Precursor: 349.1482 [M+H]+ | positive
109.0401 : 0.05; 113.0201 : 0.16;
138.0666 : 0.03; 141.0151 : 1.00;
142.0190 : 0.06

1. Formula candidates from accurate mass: C12H16N10O3 (+0.7 ppm), C15H24O9 (-3.2 ppm), C17H18F2N4O2 (+3.3 ppm), C12H27ClFN2O4P (+8.1 ppm), C9H26Cl2N8S (+8.9 ppm); 71 CHNOPSFCl formulas within 10 ppm
2. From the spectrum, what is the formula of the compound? C17H18F2N4O2
3. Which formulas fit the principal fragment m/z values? 141.0151 C7H3F2O+; 138.0666 C6H8N3O+; 113.0201 C6H3F2+; 109.0401 C5H5N2O+
4. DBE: 10
5. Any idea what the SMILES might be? COc1ccnc(N2CCCN(C(=O)c3c(F)cccc3F)CC2)n1
6. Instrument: Bruker timsTOF Pro 2
7. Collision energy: 60 eV
8. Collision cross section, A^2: 169.9
